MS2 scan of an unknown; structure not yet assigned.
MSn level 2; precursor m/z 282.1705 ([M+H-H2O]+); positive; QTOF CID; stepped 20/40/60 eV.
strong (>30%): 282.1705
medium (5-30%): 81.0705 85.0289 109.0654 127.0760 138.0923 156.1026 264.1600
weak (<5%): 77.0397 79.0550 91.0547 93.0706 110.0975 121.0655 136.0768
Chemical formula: C15H25NO5. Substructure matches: carboxylic acid; amide; methoxy; pyrrolidine. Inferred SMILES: COCC1(C(=O)O)CCN(C(=O)CCC2CCC(C)O2)C1. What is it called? 3-(methoxymethyl)-1-[3-(5-methyloxolan-2-yl)propanoyl]pyrrolidine-3-carboxylic acid.
